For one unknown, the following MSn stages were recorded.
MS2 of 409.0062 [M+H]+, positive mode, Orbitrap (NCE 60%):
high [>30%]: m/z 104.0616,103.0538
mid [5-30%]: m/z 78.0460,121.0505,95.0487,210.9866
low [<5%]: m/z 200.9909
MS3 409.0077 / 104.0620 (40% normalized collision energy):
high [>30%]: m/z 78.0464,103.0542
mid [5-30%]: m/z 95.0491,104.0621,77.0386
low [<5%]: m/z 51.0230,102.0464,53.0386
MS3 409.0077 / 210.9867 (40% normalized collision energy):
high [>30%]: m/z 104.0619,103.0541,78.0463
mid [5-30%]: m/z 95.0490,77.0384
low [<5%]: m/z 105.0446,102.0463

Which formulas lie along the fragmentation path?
C14H14BrN6O2S+, minus C6H6BrN6O2S gives C8H8+
{"formula": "C14H13BrN6O2S", "smiles": "n1cnc(NS(=O)(=O)c2ccc(Br)c(CC)c2)n1-c1ncccn1"}
